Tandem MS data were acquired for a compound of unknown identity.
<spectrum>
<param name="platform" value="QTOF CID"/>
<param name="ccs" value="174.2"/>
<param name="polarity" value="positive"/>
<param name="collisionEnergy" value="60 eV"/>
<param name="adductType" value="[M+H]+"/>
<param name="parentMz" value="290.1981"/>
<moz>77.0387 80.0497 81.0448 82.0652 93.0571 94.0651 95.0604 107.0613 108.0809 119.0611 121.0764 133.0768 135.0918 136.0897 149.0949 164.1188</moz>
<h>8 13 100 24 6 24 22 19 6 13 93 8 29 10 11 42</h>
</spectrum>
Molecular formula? C15H23N5O
Functional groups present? tertiary amine, piperidine, pyrazole
Elucidated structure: C(C)(C)(C)c1nnc(CN2CCCC(c3ccn[nH]3)C2)o1
